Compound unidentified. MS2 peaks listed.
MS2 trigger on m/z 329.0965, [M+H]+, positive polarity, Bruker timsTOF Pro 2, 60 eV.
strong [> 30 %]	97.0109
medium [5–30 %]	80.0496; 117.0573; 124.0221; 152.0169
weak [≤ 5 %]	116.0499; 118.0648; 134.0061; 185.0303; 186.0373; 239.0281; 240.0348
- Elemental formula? C17H16N2O3S
- Suggested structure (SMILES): COC(=O)C1CN(C(=O)c2scnc2C2CC2)c2ccccc21
- Name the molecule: methyl 1-(4-cyclopropyl-1,3-thiazole-5-carbonyl)-2,3-dihydro-1H-indole-3-carboxylate
